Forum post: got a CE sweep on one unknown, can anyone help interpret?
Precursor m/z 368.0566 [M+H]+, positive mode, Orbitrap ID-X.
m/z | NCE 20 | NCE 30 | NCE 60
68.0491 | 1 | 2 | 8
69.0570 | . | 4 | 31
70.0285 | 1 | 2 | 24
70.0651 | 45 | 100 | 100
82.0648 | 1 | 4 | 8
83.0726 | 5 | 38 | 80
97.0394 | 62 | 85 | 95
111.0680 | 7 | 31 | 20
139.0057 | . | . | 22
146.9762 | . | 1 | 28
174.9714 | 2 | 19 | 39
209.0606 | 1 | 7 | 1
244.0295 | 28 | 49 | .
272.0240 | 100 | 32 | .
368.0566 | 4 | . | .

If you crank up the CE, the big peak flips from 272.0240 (C12H12Cl2NO2+) to 70.0651 (C4H8N+).
1. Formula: C16H15Cl2N3O3
2. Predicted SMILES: O=C(COc1ccc(Cl)cc1Cl)N1CCC(Oc2ccncn2)C1
